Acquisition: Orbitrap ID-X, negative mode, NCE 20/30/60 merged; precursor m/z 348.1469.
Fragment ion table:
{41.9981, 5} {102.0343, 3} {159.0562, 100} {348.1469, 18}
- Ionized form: [M-H]-
- State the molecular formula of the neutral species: C19H19N5O2
- Any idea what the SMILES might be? O=C(Cc1n[nH]c(=O)c2ccccc12)NC1CCN(c2ccccn2)C1
